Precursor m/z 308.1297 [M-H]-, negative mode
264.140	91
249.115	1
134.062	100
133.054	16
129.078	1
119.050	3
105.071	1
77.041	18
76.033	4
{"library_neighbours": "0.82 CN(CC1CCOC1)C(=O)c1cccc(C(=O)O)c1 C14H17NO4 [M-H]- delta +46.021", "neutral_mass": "309.1365", "candidate_formulas": "C19H19NO3 (+1.6 ppm), C13H20N5O2P (+4.9 ppm), C9H17F6N5 (-5.9 ppm), C12H16FN7O2 (+6.6 ppm); 31 CHNOPSFCl formulas within 10 ppm", "formula": "C19H19NO3", "neutral_losses": "CO2 (carbon dioxide) to 264.140", "smiles": "CN(C(=O)c1ccc(C(=O)O)cc1)C1CCc2ccccc2C1", "instrument": "Bruker timsTOF Pro 2", "collision_energy": "40 eV", "ccs": "189.0"}
